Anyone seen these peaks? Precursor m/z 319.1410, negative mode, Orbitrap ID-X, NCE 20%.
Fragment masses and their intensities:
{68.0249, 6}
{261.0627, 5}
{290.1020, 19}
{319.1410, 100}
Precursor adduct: [M-H]-. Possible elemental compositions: C15H20N4O4 (-0.6 ppm), C10H21ClN8O2 (+2.1 ppm), C10H20F4N4O3 (+3.5 ppm); 17 CHNOPSFCl formulas within 5 ppm. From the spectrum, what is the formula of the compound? C15H20N4O4. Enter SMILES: CCOc1cc(C(=O)Nn2cnnc2)cc(OCC)c1OCC.
